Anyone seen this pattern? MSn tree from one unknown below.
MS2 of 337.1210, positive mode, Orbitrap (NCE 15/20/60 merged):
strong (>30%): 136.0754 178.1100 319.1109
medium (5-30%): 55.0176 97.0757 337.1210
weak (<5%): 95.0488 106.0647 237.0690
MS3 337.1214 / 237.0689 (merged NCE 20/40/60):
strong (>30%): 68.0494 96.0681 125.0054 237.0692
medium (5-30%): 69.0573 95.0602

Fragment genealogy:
C16H21N2O4S+, minus C5H8O2 gives C11H13N2O2S+
{"adduct": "[M+H]+", "formula": "C16H20N2O4S", "smiles": "O=S(=O)(c1ccccc1)N1CCN(CC(O)c2ccco2)CC1"}
